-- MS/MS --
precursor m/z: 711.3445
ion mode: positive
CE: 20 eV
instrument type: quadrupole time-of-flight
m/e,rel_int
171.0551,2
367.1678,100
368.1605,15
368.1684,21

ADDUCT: [2M+Na]+
FORMULA: C16H28N2O4S
SMILES: O=C(CS(=O)(=O)C1CCCC1)N1CCN(C2CCCC2O)CC1
